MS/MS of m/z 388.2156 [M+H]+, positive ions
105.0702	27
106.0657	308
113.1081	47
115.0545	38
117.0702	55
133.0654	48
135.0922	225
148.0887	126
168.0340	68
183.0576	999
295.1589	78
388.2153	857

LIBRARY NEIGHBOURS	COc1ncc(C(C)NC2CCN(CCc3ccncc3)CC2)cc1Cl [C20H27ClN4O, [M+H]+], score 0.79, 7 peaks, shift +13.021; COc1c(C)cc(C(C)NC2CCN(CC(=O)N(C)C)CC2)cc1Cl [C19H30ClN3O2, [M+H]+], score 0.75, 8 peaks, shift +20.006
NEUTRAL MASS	387.2077
CANDIDATE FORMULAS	C22H30ClN3O (+1.5 ppm), C15H27ClFN9 (+5.5 ppm), C19H30FNO6 (+6.7 ppm), C13H31FN5O5P (+9.4 ppm); 56 CHNOPSFCl formulas within 10 ppm
FORMULA	C22H30ClN3O
PRECURSOR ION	C22H31ClN3O+
FRAGMENTS	295.1589 C16H24ClN2O+, 183.0576 C10H12ClO+, 135.0922 C8H11N2+, 133.0654 C9H9O+, 117.0702 C9H9+, 115.0545 C9H7+, 113.1081 C6H13N2+, 106.0657 C7H8N+
GROUPS	methoxy; secondary amine; tertiary amine; benzene ring; pyridine; piperidine; aryl chloride
SMILES	COc1c(C)cc(C(C)NC2CCN(CCc3ccncc3)CC2)cc1Cl
NAME	N-[1-(3-chloro-4-methoxy-5-methylphenyl)ethyl]-1-[2-(pyridin-4-yl)ethyl]piperidin-4-amine
INSTRUMENT	Bruker timsTOF Pro 2
COLLISION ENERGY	stepped 20/40/60 eV
CCS	199.7
